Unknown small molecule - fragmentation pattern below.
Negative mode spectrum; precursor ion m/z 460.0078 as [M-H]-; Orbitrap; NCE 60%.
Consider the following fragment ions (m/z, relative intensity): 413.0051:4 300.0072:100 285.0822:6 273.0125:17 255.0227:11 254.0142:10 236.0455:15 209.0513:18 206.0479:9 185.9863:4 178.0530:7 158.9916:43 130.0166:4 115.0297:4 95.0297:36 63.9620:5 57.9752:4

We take [M-H]-, so the intact neutral weighs 460.0078 + 1.0073 = 461.0151 Da.
Mass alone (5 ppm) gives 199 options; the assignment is C19H12FN3O6S2, error -0.2 ppm, RDBE 15.
Explaining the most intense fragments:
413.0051 C19H10FN2O4S2-, loss of HNO2
255.0227 C13H7N2O2S-, loss of C6H4FNO4S
185.9863 C6H4NO4S-, loss of C13H7FN2O2S
115.0297 C7H3N2-, loss of C12H8FNO6S2
95.0297 C6H4F-, loss of C13H7N3O6S2
63.9620 O2S-, loss of C19H11FN3O4S
Annotated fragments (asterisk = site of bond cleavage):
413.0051 *c1cccc(S(=O)(=O)n2cccc2C=C(C#N)S(=O)(=O)c2ccc(F)cc2)c1
185.9863 *S(=O)(=O)c1cccc([N+](=O)[O-])c1
115.0297 *C(C#N)=Cc1cccn1*
95.0297 *c1ccc(F)cc1
Identified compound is AMZ30; C19H12FN3O6S2; N#CC(=Cc1cccn1S(=O)(=O)c1cccc([N+](=O)[O-])c1)S(=O)(=O)c1ccc(F)cc1
